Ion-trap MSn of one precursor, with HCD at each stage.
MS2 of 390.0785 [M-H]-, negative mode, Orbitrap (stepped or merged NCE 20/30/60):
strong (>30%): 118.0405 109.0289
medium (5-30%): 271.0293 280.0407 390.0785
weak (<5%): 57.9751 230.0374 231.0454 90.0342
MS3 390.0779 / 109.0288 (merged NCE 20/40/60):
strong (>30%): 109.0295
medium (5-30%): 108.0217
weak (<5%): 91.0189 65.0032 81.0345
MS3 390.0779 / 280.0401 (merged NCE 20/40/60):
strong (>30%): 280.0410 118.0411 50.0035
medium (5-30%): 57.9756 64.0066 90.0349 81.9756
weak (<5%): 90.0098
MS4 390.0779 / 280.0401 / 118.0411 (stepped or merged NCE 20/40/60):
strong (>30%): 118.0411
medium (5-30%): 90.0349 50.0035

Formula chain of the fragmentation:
C18H12N7O2S-, minus C12H7N7S gives C6H5O2-
C18H12N7O2S-, minus C6H6O2 gives C12H6N7S-, minus C6H2N4S gives C6H4N3-
formula: C18H13N7O2S
smiles: c1ccc2c(c1)OCC(c1nn3c(Cn4nnc5ccccc54)nnc3s1)O2
